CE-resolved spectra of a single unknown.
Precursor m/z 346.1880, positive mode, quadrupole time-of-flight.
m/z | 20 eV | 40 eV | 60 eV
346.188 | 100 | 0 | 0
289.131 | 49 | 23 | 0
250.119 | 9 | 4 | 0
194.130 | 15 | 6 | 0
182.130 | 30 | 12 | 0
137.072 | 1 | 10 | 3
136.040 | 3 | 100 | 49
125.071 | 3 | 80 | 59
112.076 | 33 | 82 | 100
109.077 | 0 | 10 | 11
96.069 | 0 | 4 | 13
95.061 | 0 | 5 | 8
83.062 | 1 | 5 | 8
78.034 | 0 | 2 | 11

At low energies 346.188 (C17H24N5O3+) dominates the spectrum; 112.076 (C6H10NO+) does so at high energies.
- Adduct: [M+H]+
- Propose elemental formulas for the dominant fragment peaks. 289.131 C14H17N4O3+; 194.130 C10H16N3O+; 182.130 C9H16N3O+; 137.072 C7H9N2O+; 136.040 C7H6NO2+; 125.071 C6H9N2O+; 112.076 C6H10NO+; 109.077 C6H9N2+
- Elemental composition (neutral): C17H23N5O3
- Structure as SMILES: COc1ncccc1C(=O)NCC1OCCN(C)C1c1cncn1C
